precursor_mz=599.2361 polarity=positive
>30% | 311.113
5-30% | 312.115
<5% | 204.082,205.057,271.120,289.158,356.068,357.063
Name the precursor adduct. [2M+Na]+
Formula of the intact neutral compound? C14H16N4O3
Which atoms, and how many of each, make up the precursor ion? C28H32N8NaO6+
Which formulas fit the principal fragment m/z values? 311.113 C14H16N4NaO3+
Instrument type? Bruker timsTOF Pro 2
Collision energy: stepped 20/40/60 eV
CCS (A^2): 221.4
